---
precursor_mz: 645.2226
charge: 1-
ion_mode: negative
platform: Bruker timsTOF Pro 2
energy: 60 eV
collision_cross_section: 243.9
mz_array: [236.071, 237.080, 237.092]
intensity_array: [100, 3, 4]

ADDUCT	[2M-H]-
FORMULA	C19H17NO4
GROUPS	carboxylic acid, nitrile, benzene ring
SMILES	CC(C)(Oc1cc2c(cc1-c1cccc(C#N)c1)CCO2)C(=O)O
